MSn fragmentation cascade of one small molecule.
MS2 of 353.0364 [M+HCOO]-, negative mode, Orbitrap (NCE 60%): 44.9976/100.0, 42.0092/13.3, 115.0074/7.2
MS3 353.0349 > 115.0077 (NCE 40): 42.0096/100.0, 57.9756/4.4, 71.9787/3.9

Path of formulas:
C9H9N10O2S2- -(C7H6N6O2S)-> C2H3N4S-
State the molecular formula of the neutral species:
C8H8N10S2
Structural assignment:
Cn1nnnc1Sc1ccc(Sc2nnnn2C)nn1
